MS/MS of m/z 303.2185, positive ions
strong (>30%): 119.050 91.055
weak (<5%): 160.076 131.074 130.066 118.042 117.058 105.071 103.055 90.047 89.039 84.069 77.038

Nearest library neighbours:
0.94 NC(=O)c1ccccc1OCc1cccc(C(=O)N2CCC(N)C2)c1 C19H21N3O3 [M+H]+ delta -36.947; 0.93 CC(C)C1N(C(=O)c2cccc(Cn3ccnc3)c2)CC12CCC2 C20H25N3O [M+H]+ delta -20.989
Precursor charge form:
[M+H]+
Molecular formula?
C17H26N4O
What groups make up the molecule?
amide; primary amine; tertiary amine; benzene ring; piperazine; pyrrolidine
Structure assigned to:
(3S)-1-{3-[(4-methylpiperazin-1-yl)methyl]benzoyl}pyrrolidin-3-amine
Output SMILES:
CN1CCN(Cc2cccc(C(=O)N3CCC(N)C3)c2)CC1
Which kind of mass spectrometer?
Bruker timsTOF Pro 2
Which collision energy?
60 eV
CCS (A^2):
175.2
